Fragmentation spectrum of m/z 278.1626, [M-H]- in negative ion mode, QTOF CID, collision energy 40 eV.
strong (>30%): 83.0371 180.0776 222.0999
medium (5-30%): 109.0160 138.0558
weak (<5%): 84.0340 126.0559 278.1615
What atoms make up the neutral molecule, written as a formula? C13H21N5O2. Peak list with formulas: 222.0999 C9H12N5O2-; 138.0558 C7H8NO2-; 109.0160 C3HN4O-; 83.0371 C2H3N4-. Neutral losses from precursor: C4H8 (butene) to 222.0999. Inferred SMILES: CCN1CC(C(=O)Nc2ncnn2C(C)(C)C)CC1=O. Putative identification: N-(1-tert-butyl-1H-1,2,4-triazol-5-yl)-1-ethyl-5-oxopyrrolidine-3-carboxamide.
